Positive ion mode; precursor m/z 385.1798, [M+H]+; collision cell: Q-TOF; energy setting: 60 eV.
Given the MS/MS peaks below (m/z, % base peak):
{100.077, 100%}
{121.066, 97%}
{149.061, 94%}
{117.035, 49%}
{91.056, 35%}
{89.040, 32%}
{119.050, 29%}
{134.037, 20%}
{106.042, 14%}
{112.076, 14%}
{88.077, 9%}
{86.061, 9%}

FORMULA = C18H28N2O5S
SMILES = c1(C)ccc(C(=O)OC)cc1S(=O)(=O)NCC1CN(CC(C)C)CCO1
